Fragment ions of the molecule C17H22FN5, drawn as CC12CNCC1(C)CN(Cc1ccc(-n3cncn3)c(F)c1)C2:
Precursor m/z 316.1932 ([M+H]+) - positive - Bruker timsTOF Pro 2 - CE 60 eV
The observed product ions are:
74.015 (3), 75.023 (9, C6H3+), 76.018 (3), 77.039 (6, C6H5+), 95.029 (25, C6H4F+), 96.025 (30), 96.081 (4, C6H10N+), 102.034 (47, C7H4N+), 122.040 (100, C7H5FN+), 149.051 (52), 176.062 (9, C9H7FN3+)
CCS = 178.5
